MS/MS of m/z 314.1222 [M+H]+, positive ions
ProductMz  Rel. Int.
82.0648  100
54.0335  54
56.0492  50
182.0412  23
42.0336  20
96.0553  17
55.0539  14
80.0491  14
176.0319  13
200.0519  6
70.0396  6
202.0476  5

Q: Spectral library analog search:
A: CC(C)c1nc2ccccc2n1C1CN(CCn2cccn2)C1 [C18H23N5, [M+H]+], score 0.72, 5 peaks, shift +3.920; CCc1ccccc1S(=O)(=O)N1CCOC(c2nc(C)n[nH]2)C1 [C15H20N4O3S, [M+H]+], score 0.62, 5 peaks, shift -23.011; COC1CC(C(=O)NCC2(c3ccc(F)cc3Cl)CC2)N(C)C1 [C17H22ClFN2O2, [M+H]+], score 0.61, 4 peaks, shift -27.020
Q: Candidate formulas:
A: C13H14F3N5O (-0.4 ppm), C8H20FN7OS2 (-1.8 ppm), C9H21FN5O2PS (+3.7 ppm); 19 CHNOPSFCl formulas within 5 ppm
Q: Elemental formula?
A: C13H14F3N5O
Q: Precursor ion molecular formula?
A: C13H15F3N5O+
Q: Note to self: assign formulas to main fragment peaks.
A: 82.0648 C5H8N+, 56.0492 C3H6N+, 54.0335 C3H4N+
Q: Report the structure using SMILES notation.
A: FC(F)(F)c1cc(OC2CN(CCn3nccn3)C2)ccn1
Q: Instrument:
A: Orbitrap ID-X
Q: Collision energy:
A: NCE 60%
